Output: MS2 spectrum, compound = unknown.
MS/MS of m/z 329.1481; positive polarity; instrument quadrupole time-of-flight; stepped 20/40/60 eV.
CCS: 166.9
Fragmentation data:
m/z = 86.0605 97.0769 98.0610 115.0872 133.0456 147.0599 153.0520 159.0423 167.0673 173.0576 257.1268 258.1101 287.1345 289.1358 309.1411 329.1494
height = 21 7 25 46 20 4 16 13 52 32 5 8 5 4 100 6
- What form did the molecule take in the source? [M+H]+
- What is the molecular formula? C16H19F3N2O2
- Which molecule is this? 1-{3-[4-(trifluoromethyl)phenyl]butanoyl}-1,4-diazepan-5-one
- Structure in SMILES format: FC(F)(F)c1ccc(C(C)CC(=O)N2CCNC(=O)CC2)cc1
